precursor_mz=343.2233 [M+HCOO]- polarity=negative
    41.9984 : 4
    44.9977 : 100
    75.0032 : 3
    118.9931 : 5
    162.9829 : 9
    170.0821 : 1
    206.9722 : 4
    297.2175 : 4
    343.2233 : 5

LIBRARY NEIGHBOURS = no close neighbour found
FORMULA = C16H30N2O3
SMILES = CC1(C)CCCN(C(=O)NCCC2(O)CCOCC2)CC1
INSTRUMENT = Orbitrap ID-X, MSn scans merged into one pseudo-MS2
COLLISION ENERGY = stepped or merged NCE 15/20/40/60
